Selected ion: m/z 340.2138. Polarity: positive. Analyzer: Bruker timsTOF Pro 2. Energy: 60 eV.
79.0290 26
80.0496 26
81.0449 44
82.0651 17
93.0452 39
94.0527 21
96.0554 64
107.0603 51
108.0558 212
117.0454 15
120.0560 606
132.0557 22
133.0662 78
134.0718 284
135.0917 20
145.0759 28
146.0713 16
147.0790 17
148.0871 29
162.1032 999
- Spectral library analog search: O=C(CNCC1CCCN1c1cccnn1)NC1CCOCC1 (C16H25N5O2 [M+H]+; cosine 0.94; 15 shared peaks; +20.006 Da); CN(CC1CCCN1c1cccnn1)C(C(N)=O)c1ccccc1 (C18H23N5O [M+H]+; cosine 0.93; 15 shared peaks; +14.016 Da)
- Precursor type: [M+H]+
- Possible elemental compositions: C19H25N5O (+1.8 ppm), C13H27F2N5O3 (-4.9 ppm), C12H30N5O4P (+8.8 ppm), C19H30FNOS (+9.8 ppm); 22 CHNOPSFCl formulas within 10 ppm
- Deduce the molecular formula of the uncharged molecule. C19H25N5O
- What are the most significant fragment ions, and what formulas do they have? 162.1032 C9H12N3+, 134.0718 C7H8N3+, 133.0662 C9H9O+, 120.0560 C6H6N3+, 108.0558 C5H6N3+, 107.0603 C6H7N2+, 96.0554 C4H6N3+, 81.0449 C4H5N2+
- Contained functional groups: amide, secondary amine, benzene ring, pyrrolidine
- Suggested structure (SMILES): O=C(CNCC1CCCN1c1cccnn1)NCCc1ccccc1
